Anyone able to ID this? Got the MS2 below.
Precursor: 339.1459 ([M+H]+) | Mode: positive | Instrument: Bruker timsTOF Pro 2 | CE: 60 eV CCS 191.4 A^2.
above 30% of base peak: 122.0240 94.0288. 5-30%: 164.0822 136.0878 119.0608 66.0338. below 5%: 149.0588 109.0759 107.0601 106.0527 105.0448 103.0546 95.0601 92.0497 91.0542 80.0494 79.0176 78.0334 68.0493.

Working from [M+H]+: M = 339.1459 - 1.0073 = 338.1386 Da.
Candidates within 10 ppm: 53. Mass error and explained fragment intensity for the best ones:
C11H18N10OS +0.1 ppm, 100%
C15H19FN4O4 -1.2 ppm, 100%
C18H18N4O3 +2.2 ppm, 100%
C16H23N2O4P -2.7 ppm, 100%
Result: C18H18N4O3 (+2.2 ppm, RDBE 12). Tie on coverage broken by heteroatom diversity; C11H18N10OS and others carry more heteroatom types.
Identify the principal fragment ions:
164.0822 C8H10N3O+, loss of C10H9NO2
136.0878 C7H10N3+, loss of C11H9NO3
122.0240 C6H4NO2+, loss of C12H15N3O
119.0608 C7H7N2+, loss of C11H12N2O3
94.0288 C5H4NO+, loss of C13H15N3O2
92.0497 C6H6N+, loss of C12H13N3O3
66.0338 C4H4N+, loss of C14H15N3O3
Substructure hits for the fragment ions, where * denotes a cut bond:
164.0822 *Nc1cc(-c2ccco2)nn1C
122.0240 *Oc1ccc(C(*)=O)cn1
94.0288 *Oc1ccc(*)cn1
The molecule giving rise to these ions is Cn1nc(-c2ccco2)cc1NC(=O)c1ccc(OCC2CC2)nc1 (C18H18N4O3).
A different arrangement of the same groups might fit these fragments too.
